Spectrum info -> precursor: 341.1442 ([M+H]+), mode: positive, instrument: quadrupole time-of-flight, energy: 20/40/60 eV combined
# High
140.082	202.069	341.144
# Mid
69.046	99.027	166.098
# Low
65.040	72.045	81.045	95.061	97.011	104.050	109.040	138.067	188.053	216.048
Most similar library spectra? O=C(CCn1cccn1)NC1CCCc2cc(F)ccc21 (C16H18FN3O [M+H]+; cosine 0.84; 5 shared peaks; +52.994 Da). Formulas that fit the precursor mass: C18H20N4OS (+3.4 ppm), C20H21ClN2O (+7.9 ppm), C19H21N2O2P (+8.4 ppm); 61 CHNOPSFCl formulas within 10 ppm. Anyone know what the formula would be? C18H20N4OS. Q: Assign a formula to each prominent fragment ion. 202.069 C12H12NS+; 140.082 C6H10N3O+; 69.046 C3H5N2+. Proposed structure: Cc1nc(-c2ccccc2)sc1C(C)N(C)C(=O)Cn1ccnc1.
